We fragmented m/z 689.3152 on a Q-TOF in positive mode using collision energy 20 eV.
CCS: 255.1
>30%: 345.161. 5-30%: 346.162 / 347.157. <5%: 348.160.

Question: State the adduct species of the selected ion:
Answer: [2M+H]+
Question: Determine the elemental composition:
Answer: C15H20N8S
Question: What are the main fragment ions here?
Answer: 345.161 C15H21N8S+
